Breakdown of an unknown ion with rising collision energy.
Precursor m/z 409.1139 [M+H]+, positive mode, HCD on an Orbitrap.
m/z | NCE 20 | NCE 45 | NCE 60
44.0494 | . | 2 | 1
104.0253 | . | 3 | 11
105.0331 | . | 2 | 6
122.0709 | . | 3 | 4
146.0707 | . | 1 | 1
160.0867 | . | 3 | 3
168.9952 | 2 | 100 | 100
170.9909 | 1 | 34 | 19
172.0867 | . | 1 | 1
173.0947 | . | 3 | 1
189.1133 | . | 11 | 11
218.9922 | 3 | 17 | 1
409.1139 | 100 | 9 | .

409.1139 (C18H19F2N4O3S+) dominates at low energy and 168.9952 (C7H5O3S+) at high energy.
What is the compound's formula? C18H18F2N4O3S
Identify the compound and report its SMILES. O=C(c1ccccc1S(=O)(=O)C(F)F)N1CC2CN(c3cnccn3)CC2C1
